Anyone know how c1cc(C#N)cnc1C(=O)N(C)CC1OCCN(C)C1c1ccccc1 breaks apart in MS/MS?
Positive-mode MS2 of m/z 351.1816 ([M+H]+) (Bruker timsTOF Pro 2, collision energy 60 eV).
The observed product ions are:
- ABUNDANT: 103.0298 [C6H3N2+]
- LESS ABUNDANT: 76.0192 [C5H2N+] 131.0248 [C7H3N2O+]
- LOW ABUNDANCE: 91.0549 [C7H7+] 115.0549 [C9H7+] 121.0404
